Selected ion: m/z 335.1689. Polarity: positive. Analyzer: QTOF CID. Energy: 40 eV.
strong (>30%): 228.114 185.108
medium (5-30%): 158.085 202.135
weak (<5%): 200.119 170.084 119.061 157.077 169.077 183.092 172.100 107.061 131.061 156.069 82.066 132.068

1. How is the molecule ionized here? [M+H]+
2. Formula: C17H20F2N4O
3. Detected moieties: urea, benzene ring, piperidine, imidazole
4. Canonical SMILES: O=C(NC1CC(F)(F)C1)N1CCC(c2nc3ccccc3[nH]2)CC1
